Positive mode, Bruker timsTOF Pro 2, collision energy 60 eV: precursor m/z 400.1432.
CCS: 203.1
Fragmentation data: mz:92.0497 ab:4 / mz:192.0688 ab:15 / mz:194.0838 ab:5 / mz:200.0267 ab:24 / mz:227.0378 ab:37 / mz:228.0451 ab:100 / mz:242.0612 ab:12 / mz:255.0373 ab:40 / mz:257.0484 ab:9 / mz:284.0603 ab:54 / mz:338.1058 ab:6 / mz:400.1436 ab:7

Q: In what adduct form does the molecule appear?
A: [M+H]+
Q: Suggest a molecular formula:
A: C21H22ClN3O3
Q: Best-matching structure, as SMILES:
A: O=C(c1ccc2ncn(-c3ccc(Cl)cc3)c2c1)N1CCC(OCCO)CC1
